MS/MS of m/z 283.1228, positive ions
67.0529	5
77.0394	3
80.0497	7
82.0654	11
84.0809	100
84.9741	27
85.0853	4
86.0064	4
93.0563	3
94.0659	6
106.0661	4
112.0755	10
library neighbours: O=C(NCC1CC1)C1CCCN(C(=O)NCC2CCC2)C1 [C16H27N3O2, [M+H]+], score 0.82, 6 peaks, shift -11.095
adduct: [M+H]+
candidate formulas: C12H18N4O2S (+1.7 ppm), C17H15FN2O (-4.7 ppm), C19H19Cl (-7.1 ppm), C13H19N2O3P (+7.8 ppm); 24 CHNOPSFCl formulas within 10 ppm
formula: C12H18N4O2S
diagnostic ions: 84.0809 = tetrahydropyridinium (piperidine type)
smiles: CCCNC(=O)C1CCCN(C(=O)c2cnns2)C1
instrument: Bruker timsTOF Pro 2
collision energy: 60 eV
ccs: 165.1
